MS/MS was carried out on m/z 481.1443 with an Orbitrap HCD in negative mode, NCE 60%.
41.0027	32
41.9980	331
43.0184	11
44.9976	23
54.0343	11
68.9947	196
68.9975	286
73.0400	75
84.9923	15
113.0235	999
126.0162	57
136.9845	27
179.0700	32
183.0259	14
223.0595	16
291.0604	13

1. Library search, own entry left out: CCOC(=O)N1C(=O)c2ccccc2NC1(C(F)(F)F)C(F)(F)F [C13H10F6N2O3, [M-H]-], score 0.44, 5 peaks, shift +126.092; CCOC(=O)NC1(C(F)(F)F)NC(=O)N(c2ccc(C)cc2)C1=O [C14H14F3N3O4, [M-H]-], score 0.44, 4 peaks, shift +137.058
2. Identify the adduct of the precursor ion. [M+HCOO]-
3. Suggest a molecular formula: C18H23F3N2O7
4. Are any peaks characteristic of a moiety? 41.9980 = cyanate
5. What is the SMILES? CCOC(=O)C1C(c2cc(OC)c(OC)c(OC)c2)NC(=O)N(C)C1(O)C(F)(F)F
